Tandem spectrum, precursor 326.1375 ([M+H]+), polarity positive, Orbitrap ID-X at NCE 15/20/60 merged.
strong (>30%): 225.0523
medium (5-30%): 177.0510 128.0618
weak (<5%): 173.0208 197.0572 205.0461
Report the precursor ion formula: C17H19F3NO2+
Which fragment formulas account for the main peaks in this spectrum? 225.0523 C12H8F3O+; 177.0510 C11H7F2+; 128.0618 C10H8+
What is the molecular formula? C17H18F3NO2
Identify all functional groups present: secondary amine; benzene ring; furan; trifluoromethyl
Give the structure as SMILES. C(F)(F)(F)c1cccc(-c2ccc(CNCC3CCCO3)o2)c1
